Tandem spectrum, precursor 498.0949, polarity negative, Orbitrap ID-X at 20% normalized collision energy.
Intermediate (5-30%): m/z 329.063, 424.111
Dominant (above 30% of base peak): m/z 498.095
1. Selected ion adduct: [M-H]-
2. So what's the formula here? C22H22ClN7OS2
3. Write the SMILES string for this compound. CCc1nnc(NC(=O)CSc2nnc(CNc3ccc(C)c(Cl)c3)n2-c2ccccc2)s1
